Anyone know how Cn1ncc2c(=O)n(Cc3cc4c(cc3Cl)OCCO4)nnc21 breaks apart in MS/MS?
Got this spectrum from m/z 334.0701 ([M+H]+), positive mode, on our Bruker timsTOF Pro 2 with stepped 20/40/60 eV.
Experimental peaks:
```text
91.055,"2" <C7H7+>
111.000,"5" <C6H4Cl+>
127.030,"3" <C7H8Cl+>
155.026,"6" <C8H8ClO+>
157.006,"14" <C7H6ClO2+>
183.021,"100" <C9H8ClO2+>
```
CCS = 169.1
